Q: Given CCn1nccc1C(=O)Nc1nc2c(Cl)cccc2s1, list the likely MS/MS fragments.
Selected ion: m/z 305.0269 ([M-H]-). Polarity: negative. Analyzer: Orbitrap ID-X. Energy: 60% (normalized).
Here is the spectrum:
67.0295 1000 C3H3N2-
182.9778 753 C7H4ClN2S-
57.9751 351
68.0499 189
181.9700 110 C7H3ClN2S-
95.0608 55 C5H7N2-
183.9619 51
276.9941 42 C11H6ClN4OS-
305.0260 42 C13H10ClN4OS-
41.9980 38 CNO-
148.9900 35
40.0187 22
